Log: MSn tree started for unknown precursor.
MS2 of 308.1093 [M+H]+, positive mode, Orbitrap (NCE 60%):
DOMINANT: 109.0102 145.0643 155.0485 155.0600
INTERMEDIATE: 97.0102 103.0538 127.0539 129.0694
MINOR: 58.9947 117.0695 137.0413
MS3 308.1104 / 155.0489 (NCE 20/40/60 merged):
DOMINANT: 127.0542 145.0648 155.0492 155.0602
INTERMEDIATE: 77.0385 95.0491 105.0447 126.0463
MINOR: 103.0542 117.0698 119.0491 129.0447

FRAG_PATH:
C19H18NOS+, minus C8H11NS gives C11H7O+
Formula	C19H17NOS
Smiles	O=C(NCC1(c2cccs2)CC1)c1cccc2ccccc12
